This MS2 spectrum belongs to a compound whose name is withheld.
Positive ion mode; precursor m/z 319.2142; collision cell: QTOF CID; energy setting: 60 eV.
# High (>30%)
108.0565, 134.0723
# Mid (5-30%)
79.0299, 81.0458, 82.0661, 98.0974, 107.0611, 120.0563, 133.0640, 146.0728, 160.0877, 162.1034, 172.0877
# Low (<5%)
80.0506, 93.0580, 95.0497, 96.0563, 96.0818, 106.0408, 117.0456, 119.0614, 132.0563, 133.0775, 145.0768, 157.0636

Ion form [M+H]+; neutral M computed as 319.2142 - 1.0073 = 318.2069.
With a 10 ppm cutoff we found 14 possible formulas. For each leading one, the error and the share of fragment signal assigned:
C17H26N4O2 +4.2 ppm, 99%
C12H24F2N8 -7.2 ppm, 60%
C10H23FN10O +9.1 ppm, 61%
The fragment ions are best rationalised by C17H26N4O2 (delta +4.2 ppm, RDBE 7).
Main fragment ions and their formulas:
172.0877 C10H10N3+, loss of C7H17NO2
162.1034 C9H12N3+, loss of C8H15NO2
160.0877 C9H10N3+, loss of C8H17NO2
146.0728 C8H8N3+, loss of C9H19NO2
134.0723 C7H8N3+, loss of C10H19NO2
108.0565 C5H6N3+, loss of C12H21NO2
107.0611 C6H7N2+, loss of C11H20N2O2
81.0458 C4H5N2+, loss of C13H22N2O2
79.0299 C4H3N2+, loss of C13H24N2O2
Fragment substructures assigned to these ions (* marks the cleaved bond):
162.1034 *C1CCN(c2cnccn2)CC1
160.0877 *C1CCN(c2cnccn2)CC1
146.0728 *CCN(CC*)c1cnccn1
81.0458 *c1cnccn1
Record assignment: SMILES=COCC1CCCN(C(=O)C2CCN(c3cnccn3)CC2)C1; formula=C17H26N4O2
